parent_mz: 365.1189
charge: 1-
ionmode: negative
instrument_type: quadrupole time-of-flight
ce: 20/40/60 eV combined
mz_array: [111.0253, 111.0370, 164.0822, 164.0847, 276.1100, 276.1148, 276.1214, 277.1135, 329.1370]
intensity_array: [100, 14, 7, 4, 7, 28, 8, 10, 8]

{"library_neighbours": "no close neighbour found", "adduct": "[M+Cl]-", "formula": "C17H19FN4O2", "precursor_ion": "C17H19ClFN4O2-", "smiles": "Cc1cc(NC(=O)CCCOc2cccc(F)c2)n(CCC#N)n1"}
